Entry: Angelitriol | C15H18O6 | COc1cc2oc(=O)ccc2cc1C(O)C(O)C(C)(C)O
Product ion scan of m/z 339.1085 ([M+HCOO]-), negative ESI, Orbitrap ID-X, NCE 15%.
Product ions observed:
abundant, >30% at m/z 44.9978.
less abundant, 5-30% at m/z 261.0756 [C14H13O5-].
low abundance, <5% at m/z 189.0189 [C10H5O4-] 203.0343 [C11H7O4-] 339.1070.
